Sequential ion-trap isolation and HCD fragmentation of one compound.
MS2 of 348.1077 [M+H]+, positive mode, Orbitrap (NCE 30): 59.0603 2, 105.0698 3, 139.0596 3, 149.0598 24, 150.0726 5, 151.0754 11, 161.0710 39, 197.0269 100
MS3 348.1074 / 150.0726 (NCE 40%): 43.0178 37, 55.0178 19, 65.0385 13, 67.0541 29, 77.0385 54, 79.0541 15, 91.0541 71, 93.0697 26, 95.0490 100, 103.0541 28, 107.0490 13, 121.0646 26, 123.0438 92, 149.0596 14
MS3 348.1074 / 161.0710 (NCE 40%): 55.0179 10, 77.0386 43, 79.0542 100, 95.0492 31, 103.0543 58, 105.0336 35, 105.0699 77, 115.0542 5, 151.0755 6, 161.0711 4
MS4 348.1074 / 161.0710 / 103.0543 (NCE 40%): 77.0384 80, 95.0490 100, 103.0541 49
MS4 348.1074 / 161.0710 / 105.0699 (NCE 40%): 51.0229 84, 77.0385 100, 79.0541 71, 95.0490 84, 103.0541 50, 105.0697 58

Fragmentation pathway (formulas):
C15H20F2NO4S+, minus C9H10O3S gives C6H10F2NO+
From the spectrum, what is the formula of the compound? C15H19F2NO4S. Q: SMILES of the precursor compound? O=S(=O)(c1ccc2c(c1)CCCO2)N1CCOCC1CC(F)F.
